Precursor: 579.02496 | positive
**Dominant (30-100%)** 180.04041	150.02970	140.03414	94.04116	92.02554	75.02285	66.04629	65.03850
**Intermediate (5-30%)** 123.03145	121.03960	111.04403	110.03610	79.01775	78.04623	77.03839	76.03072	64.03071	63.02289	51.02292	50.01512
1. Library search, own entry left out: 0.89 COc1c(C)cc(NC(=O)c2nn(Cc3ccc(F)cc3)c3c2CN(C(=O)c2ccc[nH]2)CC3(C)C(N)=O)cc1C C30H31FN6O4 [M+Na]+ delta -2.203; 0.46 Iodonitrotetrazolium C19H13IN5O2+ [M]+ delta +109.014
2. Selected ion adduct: [M]+
3. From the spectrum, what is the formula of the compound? C20H15N6O11S2+
4. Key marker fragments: 77.03839 = phenyl
5. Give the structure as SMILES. COc1cc([N+](=O)[O-])ccc1-[n+]1nc(-c2ccc(S(=O)(=O)O)cc2S(=O)(=O)O)nn1-c1ccc([N+](=O)[O-])cc1
6. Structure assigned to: WST-8
7. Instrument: Orbitrap ID-X, MSn scans merged into one pseudo-MS2
8. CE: stepped or merged NCE 20/30/40/60
